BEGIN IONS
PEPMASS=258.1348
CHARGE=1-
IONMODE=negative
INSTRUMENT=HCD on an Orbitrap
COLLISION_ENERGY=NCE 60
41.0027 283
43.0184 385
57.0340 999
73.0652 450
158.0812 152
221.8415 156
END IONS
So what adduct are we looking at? [M-H]-. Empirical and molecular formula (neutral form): C12H21NO5. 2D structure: CC(C)(C)OC(=O)N1CC(C(=O)O)OC(C)(C)C1.
